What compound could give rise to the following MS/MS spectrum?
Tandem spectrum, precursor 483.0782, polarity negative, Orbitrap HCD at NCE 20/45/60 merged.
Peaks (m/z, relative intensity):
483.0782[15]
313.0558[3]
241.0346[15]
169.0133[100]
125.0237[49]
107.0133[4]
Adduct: [M-H]-
What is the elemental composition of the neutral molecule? C20H20O14
Structure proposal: O=C(OCC1OC(O)C(O)(COC(=O)c2cc(O)c(O)c(O)c2)C1O)c1cc(O)c(O)c(O)c1
State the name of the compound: Hamamelitannin
It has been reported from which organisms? Hamamelis virginiana, Castanea crenata
